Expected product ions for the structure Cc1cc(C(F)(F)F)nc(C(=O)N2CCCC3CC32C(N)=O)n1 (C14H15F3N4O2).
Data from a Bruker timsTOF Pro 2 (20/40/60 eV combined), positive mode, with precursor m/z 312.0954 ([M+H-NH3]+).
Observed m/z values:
strong (>30%): 312.0968 [C14H13F3N3O2+] 284.1015 [C13H13F3N3O+] 161.0330 [C6H4F3N2+]
medium (5-30%): 256.1063 [C12H13F3N3+] 141.0268
weak (<5%): 270.0852 [C12H11F3N3O+] 239.0800 189.0277 [C7H4F3N2O+] 179.0436 177.0643 163.0487 [C6H6F3N2+] 122.0606 [C7H8NO+] 116.0309 114.0158 94.0659 80.0499 [C5H6N+]
